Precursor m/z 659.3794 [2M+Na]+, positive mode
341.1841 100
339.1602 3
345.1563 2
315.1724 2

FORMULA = C18H26N2O3
FRAGMENTS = 341.1841 C18H26N2NaO3+
INSTRUMENT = Bruker timsTOF Pro 2
COLLISION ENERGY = 20 eV
CCS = 256.7
